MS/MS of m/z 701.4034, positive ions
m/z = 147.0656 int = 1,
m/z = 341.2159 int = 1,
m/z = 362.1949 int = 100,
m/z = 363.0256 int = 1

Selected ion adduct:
[2M+Na]+
Mass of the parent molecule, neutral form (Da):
339.2059
Top-ranked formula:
C19H25N5O
Best-matching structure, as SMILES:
O=C(CN1CCCN(c2cnc3ccccc3n2)CC1)N1CCCC1
Name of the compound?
1-(pyrrolidin-1-yl)-2-[4-(quinoxalin-2-yl)-1,4-diazepan-1-yl]ethan-1-one
MS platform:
Bruker timsTOF Pro 2
Collision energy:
20/40/60 eV combined
Collision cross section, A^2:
246.9
